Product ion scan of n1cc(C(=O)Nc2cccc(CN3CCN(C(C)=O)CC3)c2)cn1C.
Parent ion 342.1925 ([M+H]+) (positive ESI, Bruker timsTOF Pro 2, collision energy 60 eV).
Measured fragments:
m/e | 132.0450 | 109.0405 | 104.0504 | 78.0345 | 77.0392
RelativeIntensity | 100.0 | 48.6 | 18.9 | 3.4 | 16.0
label | C8H6NO+ | C5H5N2O+ | C7H6N+ | C5H4N+ | C6H5+
Ion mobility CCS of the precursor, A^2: 191.6
